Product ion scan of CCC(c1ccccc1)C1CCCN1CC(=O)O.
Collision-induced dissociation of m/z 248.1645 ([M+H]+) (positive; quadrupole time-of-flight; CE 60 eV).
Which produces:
BEGIN PEAKS
77.039, 5;
91.055, 100;
103.055, 4;
105.071, 6;
115.055, 25;
117.070, 7;
128.063, 6;
129.070, 5
END PEAKS
CCS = 155.3
